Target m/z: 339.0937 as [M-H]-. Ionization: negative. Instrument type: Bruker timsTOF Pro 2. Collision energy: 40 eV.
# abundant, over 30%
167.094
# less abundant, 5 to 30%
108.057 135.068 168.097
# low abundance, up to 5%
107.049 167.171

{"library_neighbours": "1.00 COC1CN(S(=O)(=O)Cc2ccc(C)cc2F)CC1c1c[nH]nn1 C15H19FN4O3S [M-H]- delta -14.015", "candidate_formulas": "C14H17FN4O3S (+1.3 ppm), C17H22ClO3P (+4.3 ppm), C12H14F2N8S (-6.0 ppm), C13H20Cl2F2N4 (-6.9 ppm), C13H22Cl2F4O (+7.6 ppm); 88 CHNOPSFCl formulas within 10 ppm", "formula": "C14H17FN4O3S", "fragments": "167.094 C7H11N4O-; 135.068 C6H7N4-; 108.057 C5H6N3-", "groups": "methoxy; sulfonamide; benzene ring; pyrrolidine; aryl fluoride", "smiles": "O(C)C1CN(S(=O)(=O)Cc2ccccc2F)CC1c1c[nH]nn1"}
